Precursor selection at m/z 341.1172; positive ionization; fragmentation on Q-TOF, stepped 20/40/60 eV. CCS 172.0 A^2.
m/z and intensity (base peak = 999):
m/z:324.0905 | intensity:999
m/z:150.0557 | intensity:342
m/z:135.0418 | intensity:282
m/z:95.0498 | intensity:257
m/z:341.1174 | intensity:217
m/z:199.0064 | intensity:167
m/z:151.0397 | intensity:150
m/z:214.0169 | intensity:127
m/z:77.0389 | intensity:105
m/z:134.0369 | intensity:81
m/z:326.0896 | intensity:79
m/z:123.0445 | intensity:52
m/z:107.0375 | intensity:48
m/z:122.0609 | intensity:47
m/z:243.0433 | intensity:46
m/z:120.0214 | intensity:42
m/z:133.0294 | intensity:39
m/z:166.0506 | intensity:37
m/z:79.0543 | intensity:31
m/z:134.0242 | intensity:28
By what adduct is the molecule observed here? [M+H]+
Monoisotopic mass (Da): 340.1093
Identify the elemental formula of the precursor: C15H21N2O5S+
Major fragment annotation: 324.0905 C15H18NO5S+; 214.0169 C8H8NO4S+; 199.0064 C8H7O4S+; 150.0557 C8H8NO2+; 95.0498 C6H7O+
Deduce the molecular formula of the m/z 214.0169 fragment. C8H8NO4S+
Which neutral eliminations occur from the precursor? H3N (ammonia) to 324.0905
Any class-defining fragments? 77.0389 = phenyl
Which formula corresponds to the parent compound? C15H20N2O5S
Note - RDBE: 7
What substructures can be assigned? amide, methoxy, sulfonamide, benzene ring, pyrrolidine
Q: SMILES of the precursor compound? c1cc(OC)c(C(N)=O)cc1S(=O)(=O)N1CCC2(CCOC2)C1
Name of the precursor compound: 2-methoxy-5-{2-oxa-7-azaspiro[4.4]nonane-7-sulfonyl}benzamide
